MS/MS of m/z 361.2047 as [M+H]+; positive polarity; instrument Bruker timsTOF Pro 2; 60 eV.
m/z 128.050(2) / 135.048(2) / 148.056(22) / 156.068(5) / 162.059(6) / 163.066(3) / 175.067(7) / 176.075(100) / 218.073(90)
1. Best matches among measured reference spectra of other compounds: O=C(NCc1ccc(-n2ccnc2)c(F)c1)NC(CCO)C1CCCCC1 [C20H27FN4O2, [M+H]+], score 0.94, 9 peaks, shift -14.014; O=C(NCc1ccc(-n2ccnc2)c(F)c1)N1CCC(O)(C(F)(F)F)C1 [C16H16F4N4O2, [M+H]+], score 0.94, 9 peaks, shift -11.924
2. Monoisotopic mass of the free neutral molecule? 360.1962
3. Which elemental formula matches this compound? C19H25FN4O2
4. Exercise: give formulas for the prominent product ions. 218.073 C11H9FN3O+, 176.075 C10H9FN2+, 175.067 C10H8FN2+, 162.059 C9H7FN2+, 156.068 C10H8N2+
5. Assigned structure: c1cc(CNC(=O)N2CCC(CO)(CCC)C2)cc(F)c1-n1ccnc1
